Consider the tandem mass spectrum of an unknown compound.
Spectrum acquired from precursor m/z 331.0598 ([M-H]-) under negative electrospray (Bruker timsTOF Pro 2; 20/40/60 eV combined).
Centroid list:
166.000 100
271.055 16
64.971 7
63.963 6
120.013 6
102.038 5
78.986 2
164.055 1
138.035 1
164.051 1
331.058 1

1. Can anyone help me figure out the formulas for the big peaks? 271.055 C11H12FN2O3S-; 166.000 C4H8NO2S2-; 64.971 HO2S-
2. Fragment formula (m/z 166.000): C4H8NO2S2-
3. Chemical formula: C13H17FN2O3S2
4. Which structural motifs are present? amide, sulfonamide, thioether, benzene ring, aryl fluoride
5. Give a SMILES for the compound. O=C(NCCS(=O)(=O)N1CCSCC1)c1ccc(F)cc1
6. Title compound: 4-fluoro-N-[2-(thiomorpholine-4-sulfonyl)ethyl]benzamide
